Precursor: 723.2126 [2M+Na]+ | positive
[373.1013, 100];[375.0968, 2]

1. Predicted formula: C17H22N2O2S2
2. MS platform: Bruker timsTOF Pro 2
3. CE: 40 eV
4. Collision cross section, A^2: 255.7
